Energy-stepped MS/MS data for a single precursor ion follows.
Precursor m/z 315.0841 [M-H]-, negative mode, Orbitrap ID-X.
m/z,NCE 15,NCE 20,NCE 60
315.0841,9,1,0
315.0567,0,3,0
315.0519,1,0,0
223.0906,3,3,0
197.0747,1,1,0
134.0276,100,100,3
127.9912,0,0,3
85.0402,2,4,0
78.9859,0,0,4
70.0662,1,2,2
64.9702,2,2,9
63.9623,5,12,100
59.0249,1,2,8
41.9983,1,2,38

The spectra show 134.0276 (C4H8NO2S-) as the strongest signal at low energy, with 63.9623 (O2S-) taking its place at high energy.
Which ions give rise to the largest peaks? 134.0276 C4H8NO2S-, 63.9623 O2S-, 41.9983 CNO-
Molecular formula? C13H20N2O3S2
In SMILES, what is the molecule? N1(C(=O)NC(C)Cc2ccc(C)s2)CCS(=O)(=O)CC1
